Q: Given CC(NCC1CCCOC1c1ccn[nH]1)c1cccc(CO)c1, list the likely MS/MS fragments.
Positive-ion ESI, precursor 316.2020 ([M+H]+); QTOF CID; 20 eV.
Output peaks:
• 316.2028; 1.00
• 135.0811; 0.89
• 153.1029; 0.85
• 164.1078; 0.36
• 182.1295; 0.33
• 105.0704; 0.04
• 287.1760; 0.03
• 117.0704; 0.03
CCS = 174.2
